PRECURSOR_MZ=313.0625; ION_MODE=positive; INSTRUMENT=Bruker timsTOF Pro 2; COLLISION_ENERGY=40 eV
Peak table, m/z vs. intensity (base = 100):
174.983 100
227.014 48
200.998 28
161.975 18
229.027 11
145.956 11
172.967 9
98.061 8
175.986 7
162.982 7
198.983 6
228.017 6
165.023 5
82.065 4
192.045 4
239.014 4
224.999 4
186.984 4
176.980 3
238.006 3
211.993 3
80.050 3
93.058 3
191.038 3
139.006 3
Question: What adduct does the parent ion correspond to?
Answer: [M+H]+
Question: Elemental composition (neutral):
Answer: C13H14Cl2N4O
Question: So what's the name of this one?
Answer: 3,5-dichloro-2-[4-(3-methyl-1,2,4-oxadiazol-5-yl)piperidin-1-yl]pyridine
Question: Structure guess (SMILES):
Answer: Cc1noc(C2CCN(c3ncc(Cl)cc3Cl)CC2)n1
